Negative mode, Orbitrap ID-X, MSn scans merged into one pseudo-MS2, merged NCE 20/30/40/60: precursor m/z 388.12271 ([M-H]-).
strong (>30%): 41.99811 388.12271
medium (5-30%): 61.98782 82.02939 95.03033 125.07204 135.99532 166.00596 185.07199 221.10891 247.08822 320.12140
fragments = 125.07204 C6H9N2O-, 82.02939 C4H4NO-, 41.99811 CNO-
formula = C20H21ClFN3O2
rdbe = 11
groups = lactam; urea; benzene ring; aryl fluoride; aryl chloride
smiles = O=C(NCc1ccc(Cl)cc1)NCC1CC(=O)N(Cc2ccc(F)cc2)C1
